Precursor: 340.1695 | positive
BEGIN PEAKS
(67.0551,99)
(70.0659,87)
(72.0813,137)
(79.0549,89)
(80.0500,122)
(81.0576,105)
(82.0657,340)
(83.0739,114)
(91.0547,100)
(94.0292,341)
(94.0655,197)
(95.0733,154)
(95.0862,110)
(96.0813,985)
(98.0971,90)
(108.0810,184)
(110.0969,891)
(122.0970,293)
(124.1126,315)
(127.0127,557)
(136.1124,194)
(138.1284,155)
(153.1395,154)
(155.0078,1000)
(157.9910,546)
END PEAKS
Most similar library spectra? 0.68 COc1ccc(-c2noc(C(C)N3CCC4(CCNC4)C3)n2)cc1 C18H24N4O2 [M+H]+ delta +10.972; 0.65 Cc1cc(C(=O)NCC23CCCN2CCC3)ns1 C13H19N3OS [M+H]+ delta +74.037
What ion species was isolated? [M+H]+
Formula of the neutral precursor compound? C16H25N3O3S
Name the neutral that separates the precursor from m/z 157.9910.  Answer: C11H22N2
Deduced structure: CCOc1ccncc1S(=O)(=O)N1CCCC2CN(C)CCC21
Instrument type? Bruker timsTOF Pro 2
CE: 60 eV
Collision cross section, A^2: 181.5
